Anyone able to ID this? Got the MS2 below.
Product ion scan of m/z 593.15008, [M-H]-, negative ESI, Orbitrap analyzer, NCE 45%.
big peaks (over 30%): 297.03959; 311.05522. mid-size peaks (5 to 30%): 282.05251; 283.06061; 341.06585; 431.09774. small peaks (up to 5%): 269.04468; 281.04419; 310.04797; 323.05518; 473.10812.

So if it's [M-H]-, the molecule itself is 593.15008 + 1.0073 = 594.1574 Da.
Neutral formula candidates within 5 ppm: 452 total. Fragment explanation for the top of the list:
C28H22F4N8OS 0.0 ppm, 100%
C30H20F2N8O4 -0.3 ppm, 100%
C24H22N10O9 +0.4 ppm, 100%
C27H30O15 -1.9 ppm, 100%
Tie-break: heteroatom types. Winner C27H30O15 (-1.9 ppm, RDBE 13); runner-up C24H22N10O9 needs more element kinds.
Annotated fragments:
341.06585 C18H13O7-, loss of C9H16O8
311.05522 C17H11O6-, loss of C10H18O9
297.03959 C16H9O6-, loss of C11H20O9
283.06061 C16H11O5-, loss of C11H18O10
282.05251 C16H10O5-, loss of C11H19O10
Biosynthetic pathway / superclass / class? Shikimates and Phenylpropanoids > Flavonoids
Reported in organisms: Plagiomnium cuspidatum, Hordeum vulgare and 2 more
Pretty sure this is Saponarin, C27H30O15, SMILES OCC1OC(Oc2cc3oc(-c4ccc(O)cc4)cc(=O)c3c(O)c2C2OC(CO)C(O)C(O)C2O)C(O)C(O)C1O.
